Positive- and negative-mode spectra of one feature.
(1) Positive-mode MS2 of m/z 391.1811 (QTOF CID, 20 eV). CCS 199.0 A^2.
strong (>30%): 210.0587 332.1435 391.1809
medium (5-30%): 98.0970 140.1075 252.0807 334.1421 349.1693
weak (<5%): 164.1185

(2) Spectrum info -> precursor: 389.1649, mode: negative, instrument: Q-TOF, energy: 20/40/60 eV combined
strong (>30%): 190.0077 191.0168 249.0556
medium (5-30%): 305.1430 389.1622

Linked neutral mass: 390.1738 from 391.1811 as [M+H]+; 390.1722 from 389.1649 as [M-H]-
Q: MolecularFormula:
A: C19H26N4O3S
Q: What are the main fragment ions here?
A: from the [M-H]- precursor, 305.1430 C15H21N4OS-, 190.0077 C8H4N3OS-
Q: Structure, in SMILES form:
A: CC(=O)NC1(c2noc(-c3sc(C4CCCOC4)nc3C)n2)CCCCC1
